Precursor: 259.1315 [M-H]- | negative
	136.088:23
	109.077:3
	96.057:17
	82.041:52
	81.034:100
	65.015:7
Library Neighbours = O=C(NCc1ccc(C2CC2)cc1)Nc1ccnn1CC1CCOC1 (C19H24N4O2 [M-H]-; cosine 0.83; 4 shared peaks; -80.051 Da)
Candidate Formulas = C14H19F3O (-0.1 ppm), C12H16N6O (+0.8 ppm), C11H21ClN4O (-6.2 ppm), C6H18F2N6O3 (-8.0 ppm), C14H25ClS (+8.6 ppm); 14 CHNOPSFCl formulas within 10 ppm
Formula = C12H16N6O
Fragments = 136.088 C7H10N3-, 96.057 C4H6N3-, 82.041 C3H4N3-
Smiles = Cn1ccc(NC(=O)Nc2ccnn2CC2CC2)n1
Name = 1-[1-(cyclopropylmethyl)-1H-pyrazol-5-yl]-3-(1-methyl-1H-pyrazol-3-yl)urea
Instrument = Bruker timsTOF Pro 2
Collision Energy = 40 eV
Ccs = 165.9
